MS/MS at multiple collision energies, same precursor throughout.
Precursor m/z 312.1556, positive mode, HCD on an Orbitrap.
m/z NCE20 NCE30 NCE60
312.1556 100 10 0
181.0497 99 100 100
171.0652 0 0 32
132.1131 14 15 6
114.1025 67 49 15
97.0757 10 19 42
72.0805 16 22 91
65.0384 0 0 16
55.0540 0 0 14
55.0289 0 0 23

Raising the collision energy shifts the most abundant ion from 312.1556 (C14H22N3O5+) to 181.0497 (C9H9O4+).
Adduct: [M+H]+
Formula: C14H21N3O5
Smiles: COc1cc(C(=O)OCCCCN=C(N)N)cc(OC)c1O
Name: Leonurine
